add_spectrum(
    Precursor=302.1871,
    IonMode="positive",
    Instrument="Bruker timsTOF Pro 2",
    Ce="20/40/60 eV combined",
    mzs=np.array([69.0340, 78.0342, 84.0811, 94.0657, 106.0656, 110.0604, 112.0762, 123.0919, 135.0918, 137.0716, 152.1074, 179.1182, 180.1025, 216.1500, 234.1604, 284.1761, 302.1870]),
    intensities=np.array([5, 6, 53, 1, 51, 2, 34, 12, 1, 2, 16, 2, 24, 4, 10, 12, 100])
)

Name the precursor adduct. [M+H]+. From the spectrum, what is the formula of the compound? C17H23N3O2. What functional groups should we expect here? amide, pyridine, piperidine. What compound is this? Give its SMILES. CC(NC(=O)C1CCCN(C(=O)C2CC2)C1)c1ccccn1.
